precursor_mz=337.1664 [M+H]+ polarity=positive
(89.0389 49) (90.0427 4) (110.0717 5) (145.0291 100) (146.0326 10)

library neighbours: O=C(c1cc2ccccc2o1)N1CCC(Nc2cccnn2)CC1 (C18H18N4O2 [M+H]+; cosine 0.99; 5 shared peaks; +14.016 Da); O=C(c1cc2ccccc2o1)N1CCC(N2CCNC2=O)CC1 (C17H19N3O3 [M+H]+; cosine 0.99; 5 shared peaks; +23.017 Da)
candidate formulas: C13H25ClF4N2O (-0.1 ppm), C16H29FO2S2 (-0.5 ppm), C19H20N4O2 (+1.5 ppm); 44 CHNOPSFCl formulas within 10 ppm
formula: C19H20N4O2
precursor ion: C19H21N4O2+
fragments: 145.0291 C9H5O2+; 110.0717 C5H8N3+; 89.0389 C7H5+
groups: amide, benzene ring, piperidine, furan
smiles: CN(c1cccnn1)C1CCN(C(=O)c2cc3ccccc3o2)CC1
instrument: Bruker timsTOF Pro 2
collision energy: 60 eV
ccs: 185.9
